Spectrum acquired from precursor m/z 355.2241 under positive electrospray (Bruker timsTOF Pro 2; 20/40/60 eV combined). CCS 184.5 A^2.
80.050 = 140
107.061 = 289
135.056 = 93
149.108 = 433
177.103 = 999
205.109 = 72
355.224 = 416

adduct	[M+H]+
formula	C19H26N6O
fragments	177.103 C10H13N2O+; 149.108 C9H13N2+; 135.056 C7H7N2O+; 107.061 C6H7N2+; 80.050 C5H6N+
groups	amide; piperidine; pyrazole; pyrimidine
smiles	CCCn1ncc(C(=O)N2CCCC(c3ccnc(N)n3)C2)c1C1CC1
